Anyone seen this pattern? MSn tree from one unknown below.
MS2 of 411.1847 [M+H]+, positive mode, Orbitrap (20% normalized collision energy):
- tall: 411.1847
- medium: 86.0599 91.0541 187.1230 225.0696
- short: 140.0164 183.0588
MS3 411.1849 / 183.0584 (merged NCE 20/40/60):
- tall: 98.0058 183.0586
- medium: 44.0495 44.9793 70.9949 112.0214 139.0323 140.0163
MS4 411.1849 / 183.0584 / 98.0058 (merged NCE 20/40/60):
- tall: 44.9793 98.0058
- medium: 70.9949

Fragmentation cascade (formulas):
C22H27N4O2S+, minus C14H16N2O gives C8H11N2OS+, minus C4H7NO gives C4H4NS+
Write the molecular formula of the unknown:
C22H26N4O2S
Predicted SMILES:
Cc1nn(Cc2ccccc2)c(C)c1C1COCCN1C(=O)CCc1cncs1
